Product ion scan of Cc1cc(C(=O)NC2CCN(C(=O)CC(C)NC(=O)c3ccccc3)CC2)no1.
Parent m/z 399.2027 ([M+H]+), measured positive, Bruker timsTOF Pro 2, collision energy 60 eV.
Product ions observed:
105.0345   100
77.0399   21
122.0611   10
110.0246   5
84.0817   5
CCS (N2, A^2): 200.9
